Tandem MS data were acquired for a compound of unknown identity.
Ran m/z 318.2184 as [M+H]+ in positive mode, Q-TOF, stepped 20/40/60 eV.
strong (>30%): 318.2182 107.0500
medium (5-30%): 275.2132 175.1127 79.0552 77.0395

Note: [M+H]+ assumed; M = 318.2184 - 1.0073 = 317.2111 Da.
My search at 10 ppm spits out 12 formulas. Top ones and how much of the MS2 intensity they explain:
C11H27N9S +0.3 ppm, 95%
C15H28FN3O3 -1.1 ppm, 100%
C18H27N3O2 +2.5 ppm, 100%
C13H28ClN7 +5.2 ppm, 86%
C11H24FN9O +7.4 ppm, 100%
Candidate C18H27N3O2 preferred (+2.5 ppm, RDBE 7); candidates such as C15H28FN3O3 achieve the same coverage only with more heteroatom kinds.
Breaking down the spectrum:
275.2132 C17H27N2O+, loss of isocyanic acid (CHNO)
175.1127 C12H15O+, loss of C6H13N3O
107.0500 C7H7O+, loss of C11H21N3O
79.0552 C6H7+, loss of C12H21N3O2
77.0395 C6H5+, loss of C12H23N3O2; phenyl
Solution: (1-{[2-(cyclopentyloxy)phenyl]methyl}piperidin-4-yl)urea (C18H27N3O2), SMILES NC(=O)NC1CCN(Cc2ccccc2OC2CCCC2)CC1.
